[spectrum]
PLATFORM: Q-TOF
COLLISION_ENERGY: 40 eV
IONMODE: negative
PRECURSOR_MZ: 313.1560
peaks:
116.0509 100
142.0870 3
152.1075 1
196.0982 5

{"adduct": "[M-H]-", "formula": "C18H22N2O3", "smiles": "C(Cn1ccc2ccccc21)C(=O)NC1CCC(C(=O)O)CC1"}
